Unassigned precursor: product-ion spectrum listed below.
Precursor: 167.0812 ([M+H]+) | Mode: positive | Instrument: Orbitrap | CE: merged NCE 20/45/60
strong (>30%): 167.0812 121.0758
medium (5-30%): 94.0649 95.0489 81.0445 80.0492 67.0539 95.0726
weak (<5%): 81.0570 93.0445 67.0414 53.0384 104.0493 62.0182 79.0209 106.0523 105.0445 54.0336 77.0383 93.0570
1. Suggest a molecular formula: C8H10N2O2
2. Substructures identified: carboxylic acid, pyrazole
3. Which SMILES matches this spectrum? O=C(O)C1CCCc2[nH]ncc21
